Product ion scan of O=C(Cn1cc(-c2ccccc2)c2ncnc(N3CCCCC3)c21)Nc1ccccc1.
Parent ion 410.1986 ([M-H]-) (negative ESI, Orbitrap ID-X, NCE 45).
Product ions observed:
**s (over 30%)** 277.1436 [C17H17N4-]
**m (5 to 30%)** 206.0707 [C13H8N3-],208.0863 [C13H10N3-],291.1595 [C18H19N4-]
**w (up to 5%)** 92.0497 [C6H6N-],207.0784 [C13H9N3-]
